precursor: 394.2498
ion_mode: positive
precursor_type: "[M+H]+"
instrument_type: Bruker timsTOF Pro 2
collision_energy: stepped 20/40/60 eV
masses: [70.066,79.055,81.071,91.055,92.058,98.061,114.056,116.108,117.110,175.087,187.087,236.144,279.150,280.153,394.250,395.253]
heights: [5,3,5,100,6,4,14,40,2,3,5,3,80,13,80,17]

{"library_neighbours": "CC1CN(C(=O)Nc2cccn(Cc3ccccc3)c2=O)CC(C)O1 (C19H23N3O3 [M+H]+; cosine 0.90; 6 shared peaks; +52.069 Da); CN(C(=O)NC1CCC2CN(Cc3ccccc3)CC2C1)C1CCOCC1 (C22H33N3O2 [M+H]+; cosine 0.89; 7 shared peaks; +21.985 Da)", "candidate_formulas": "C24H31N3O2 (+2.3 ppm), C17H28FN9O (+6.2 ppm), C20H27N9 (+9.1 ppm); 37 CHNOPSFCl formulas within 10 ppm", "formula": "C24H31N3O2", "precursor_ion": "C24H32N3O2+", "name": "N-[(3S,4R)-1-benzyl-4-phenylpyrrolidin-3-yl]-2-(2-hydroxyethyl)pyrrolidine-1-carboxamide", "smiles": "O=C(NC1CN(Cc2ccccc2)CC1c1ccccc1)N1CCCC1CCO"}
